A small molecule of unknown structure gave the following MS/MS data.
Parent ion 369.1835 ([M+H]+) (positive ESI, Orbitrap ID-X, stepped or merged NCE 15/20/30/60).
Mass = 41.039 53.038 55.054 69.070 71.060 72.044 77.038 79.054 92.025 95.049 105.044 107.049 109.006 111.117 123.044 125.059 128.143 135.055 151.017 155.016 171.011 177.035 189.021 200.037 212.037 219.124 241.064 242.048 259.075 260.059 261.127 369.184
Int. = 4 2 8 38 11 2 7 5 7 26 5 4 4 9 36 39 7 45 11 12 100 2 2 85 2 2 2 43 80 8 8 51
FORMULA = C18H28N2O4S
SMILES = COc1ccc(S(=O)(=O)NCCC(=O)NC2CCCCCCC2)cc1
